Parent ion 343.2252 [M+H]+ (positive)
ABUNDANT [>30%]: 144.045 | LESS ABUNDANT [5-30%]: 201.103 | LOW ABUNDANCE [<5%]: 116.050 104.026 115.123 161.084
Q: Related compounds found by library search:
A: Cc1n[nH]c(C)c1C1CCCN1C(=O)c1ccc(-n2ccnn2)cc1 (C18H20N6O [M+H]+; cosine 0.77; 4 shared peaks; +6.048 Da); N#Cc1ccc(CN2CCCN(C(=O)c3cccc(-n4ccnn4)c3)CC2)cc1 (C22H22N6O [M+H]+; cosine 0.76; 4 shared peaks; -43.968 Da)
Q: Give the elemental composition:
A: C18H26N6O
Q: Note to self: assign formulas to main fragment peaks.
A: 201.103 C12H13N2O+; 144.045 C9H6NO+; 116.050 C8H6N+
Q: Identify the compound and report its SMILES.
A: CN1CCCN(CCCNC(=O)c2ccc(-n3ccnn3)cc2)CC1
Q: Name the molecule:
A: N-[3-(4-methyl-1,4-diazepan-1-yl)propyl]-4-(1H-1,2,3-triazol-1-yl)benzamide
Q: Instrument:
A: Bruker timsTOF Pro 2
Q: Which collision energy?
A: 40 eV
